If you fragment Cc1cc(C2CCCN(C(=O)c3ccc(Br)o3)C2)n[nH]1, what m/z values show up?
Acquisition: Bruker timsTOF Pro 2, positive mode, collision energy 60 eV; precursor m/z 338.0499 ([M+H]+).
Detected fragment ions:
95.061 / 0.407 C5H7N2+
116.934 / 0.323 C3H2Br+
121.077 / 0.049 C7H9N2+
144.929 / 0.067 C4H2BrO+
147.093 / 0.058 C9H11N2+
149.108 / 0.069 C9H13N2+
172.924 / 1.000 C5H2BrO2+
